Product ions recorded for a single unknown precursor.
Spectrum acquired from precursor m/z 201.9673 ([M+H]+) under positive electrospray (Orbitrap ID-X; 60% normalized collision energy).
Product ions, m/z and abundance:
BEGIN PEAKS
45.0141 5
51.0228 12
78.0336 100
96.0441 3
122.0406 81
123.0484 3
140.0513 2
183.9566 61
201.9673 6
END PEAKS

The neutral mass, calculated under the [M+H]+ assumption, is 201.9673 - 1.0073 = 200.9600 Da.
Elemental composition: C5H5BBrNO2, +1.8 ppm, RDBE 4.
Taking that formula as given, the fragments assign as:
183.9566 C5H4BBrNO+, loss of water (H2O)
122.0406 C5H5BNO2+, loss of hydrogen bromide (BrH)
78.0336 C5H4N+, loss of BBrH2O2
45.0141 BH2O2+, loss of C5H4BrN
Fragment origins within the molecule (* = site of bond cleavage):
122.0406 *c1ccc(B(O)O)cn1
78.0336 *c1ccc(*)nc1
Correct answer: OB(O)c1ccc(Br)nc1 with formula C5H5BBrNO2
Any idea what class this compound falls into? Organoheterocyclic compounds > Pyridines and derivatives > Halopyridines
